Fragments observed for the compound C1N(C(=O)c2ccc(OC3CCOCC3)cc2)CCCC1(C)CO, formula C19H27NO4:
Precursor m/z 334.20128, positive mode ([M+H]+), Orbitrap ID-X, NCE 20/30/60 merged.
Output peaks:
abundant: 121.02858 [C7H5O2+] / 205.08593 [C12H13O3+] / 334.20094 [C19H28NO4+]
less abundant: 111.04436 [C6H7O2+]
low abundance: 57.06998 [C4H9+] / 65.03870 [C5H5+] / 67.05431 [C5H7+] / 112.11200 [C7H14N+]
